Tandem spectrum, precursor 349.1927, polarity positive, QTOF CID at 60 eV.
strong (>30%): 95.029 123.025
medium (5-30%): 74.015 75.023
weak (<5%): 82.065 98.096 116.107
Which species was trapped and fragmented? [M+H]+. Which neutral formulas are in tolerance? C19H25FN2O3 (+1.4 ppm), C17H22F2N6 (-5.7 ppm), C12H22F2N8O2 (+5.9 ppm); 40 CHNOPSFCl formulas within 10 ppm. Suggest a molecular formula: C19H25FN2O3. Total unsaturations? 8. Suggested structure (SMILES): CC1CN(C(=O)C2CCN(C(=O)c3ccc(F)cc3)CC2)CC(C)O1.
